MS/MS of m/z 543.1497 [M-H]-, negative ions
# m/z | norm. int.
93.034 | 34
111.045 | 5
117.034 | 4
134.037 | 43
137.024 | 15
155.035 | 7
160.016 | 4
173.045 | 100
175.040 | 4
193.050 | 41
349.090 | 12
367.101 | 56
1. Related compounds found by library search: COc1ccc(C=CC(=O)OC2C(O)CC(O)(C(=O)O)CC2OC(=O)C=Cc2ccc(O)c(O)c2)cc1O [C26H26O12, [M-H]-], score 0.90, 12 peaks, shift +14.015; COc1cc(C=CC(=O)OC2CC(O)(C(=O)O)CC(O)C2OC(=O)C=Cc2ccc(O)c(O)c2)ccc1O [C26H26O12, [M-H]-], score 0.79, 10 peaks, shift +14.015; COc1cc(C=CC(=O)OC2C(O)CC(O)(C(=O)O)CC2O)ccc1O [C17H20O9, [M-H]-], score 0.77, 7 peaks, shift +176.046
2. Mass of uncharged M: 544.1581
3. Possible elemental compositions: C28H30Cl2F4O2 (+2.0 ppm), C27H28O12 (-2.0 ppm), C21H32ClF2N2O8P (+3.1 ppm), C29H23ClF2N6O (-3.7 ppm); 313 CHNOPSFCl formulas within 5 ppm
4. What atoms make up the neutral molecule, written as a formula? C27H28O12
5. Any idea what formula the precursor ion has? C27H27O12-
6. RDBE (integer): 14
7. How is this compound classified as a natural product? Shikimates and Phenylpropanoids; Phenylpropanoids (C6-C3); Cinnamic acids and derivatives
8. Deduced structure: O(C)c1cc(C=CC(=O)OC2C(O)CC(O)(C(=O)O)CC2OC(=O)C=Cc2ccc(O)c(OC)c2)ccc1O
9. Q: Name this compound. 4,5-Diferuloylquinic acid
10. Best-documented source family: Asteraceae
11. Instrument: Orbitrap ID-X
12. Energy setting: stepped or merged NCE 20/30/60
